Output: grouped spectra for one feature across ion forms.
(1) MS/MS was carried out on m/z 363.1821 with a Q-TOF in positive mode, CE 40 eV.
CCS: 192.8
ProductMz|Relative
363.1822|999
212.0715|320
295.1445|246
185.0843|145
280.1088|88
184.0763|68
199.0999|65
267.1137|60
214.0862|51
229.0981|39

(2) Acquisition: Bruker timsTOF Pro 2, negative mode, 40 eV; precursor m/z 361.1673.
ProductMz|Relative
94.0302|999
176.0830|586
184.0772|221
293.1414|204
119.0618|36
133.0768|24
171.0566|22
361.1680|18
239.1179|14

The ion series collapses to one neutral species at 362.1748 from 363.1821 as [M+H]+, 362.1746 from 361.1673 as [M-H]-.
Assigned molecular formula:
C21H22N4O2
What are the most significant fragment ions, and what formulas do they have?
from the [M+H]+ precursor, 295.1445 C18H19N2O2+, 267.1137 C16H15N2O2+, 214.0862 C13H12NO2+, 212.0715 C13H10NO2+, 184.0763 C12H10NO+
Suggested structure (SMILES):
Cc1ccc(C(=O)N2CCCCC2c2cn[nH]c2)cc1Oc1ccncc1
Can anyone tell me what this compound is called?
4-{2-methyl-5-[2-(1H-pyrazol-4-yl)piperidine-1-carbonyl]phenoxy}pyridine
